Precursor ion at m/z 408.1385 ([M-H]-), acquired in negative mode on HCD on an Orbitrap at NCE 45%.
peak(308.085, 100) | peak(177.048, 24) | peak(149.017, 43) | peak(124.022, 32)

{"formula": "C22H23N3O3S", "fragments": "308.085 C17H14N3OS-", "neutral_losses": "C5H8O2 (a Boc group, as isobutene + CO2) to 308.085", "smiles": "C(=O)(OC(C)(C)C)N1CCc2cccc(C(=O)Nc3nc4ccccc4s3)c2C1"}
